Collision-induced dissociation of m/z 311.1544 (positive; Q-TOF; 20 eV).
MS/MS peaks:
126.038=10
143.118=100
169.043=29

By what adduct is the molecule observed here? [M+H]+. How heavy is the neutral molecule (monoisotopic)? 310.1463. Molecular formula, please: C14H22N4O2S. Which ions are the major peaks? 169.043 C7H9N2OS+; 143.118 C7H15N2O+; 126.038 C6H8NS+. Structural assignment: CCc1cnc(CNC(=O)N2CC3OCCN(C)C3C2)s1.
